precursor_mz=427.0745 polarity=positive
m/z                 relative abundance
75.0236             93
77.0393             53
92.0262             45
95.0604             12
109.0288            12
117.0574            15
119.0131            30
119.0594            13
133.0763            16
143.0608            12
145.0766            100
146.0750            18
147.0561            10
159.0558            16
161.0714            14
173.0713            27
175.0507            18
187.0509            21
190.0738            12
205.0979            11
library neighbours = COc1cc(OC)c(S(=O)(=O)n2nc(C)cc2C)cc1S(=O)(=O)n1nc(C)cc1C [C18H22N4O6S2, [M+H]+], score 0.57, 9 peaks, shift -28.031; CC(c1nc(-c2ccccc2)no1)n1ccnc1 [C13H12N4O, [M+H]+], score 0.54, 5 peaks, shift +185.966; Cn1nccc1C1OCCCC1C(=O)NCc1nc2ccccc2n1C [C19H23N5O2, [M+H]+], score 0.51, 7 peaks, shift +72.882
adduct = [M+H]+
formula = C16H18N4O6S2
smiles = COc1cc(OC)c(S(=O)(=O)n2ccc(C)n2)cc1S(=O)(=O)n1ccc(C)n1
name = 1-{2,4-dimethoxy-5-[(3-methyl-1H-pyrazol-1-yl)sulfonyl]benzenesulfonyl}-3-methyl-1H-pyrazole
instrument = Bruker timsTOF Pro 2
collision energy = 60 eV
ccs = 190.5
